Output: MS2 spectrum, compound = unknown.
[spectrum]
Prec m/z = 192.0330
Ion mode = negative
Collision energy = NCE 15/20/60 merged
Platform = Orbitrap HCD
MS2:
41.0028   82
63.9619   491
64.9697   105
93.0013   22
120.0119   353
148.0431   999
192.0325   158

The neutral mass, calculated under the [M-H]- assumption, is 192.0330 + 1.0073 = 193.0403 Da.
With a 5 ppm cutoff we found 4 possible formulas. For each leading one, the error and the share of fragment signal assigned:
C7H4FN5O +1.5 ppm, 22%
C9H8ClN3 -2.1 ppm, 0%
C6H11NO4S -3.1 ppm, 100%
Under C6H11NO4S, m/z 148.0431 reads as C5H10NO2S-; under C7H4FN5O it has no valid formula.
Best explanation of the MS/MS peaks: C6H11NO4S (-3.1 ppm, RDBE 2).
Fragment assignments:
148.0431 C5H10NO2S-, loss of carbon dioxide (CO2)
120.0119 C3H6NO2S-, loss of C3H4O2
64.9697 HO2S-, loss of C6H9NO2
63.9619 O2S-, loss of C6H10NO2
41.0028 C2HO-, loss of C4H9NO3S
Candidate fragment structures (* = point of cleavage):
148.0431 *C1CN(S(=O)(=O)CC)C1
Final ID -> CCS(=O)(=O)N1CC(C(=O)O)C1 | C6H11NO4S
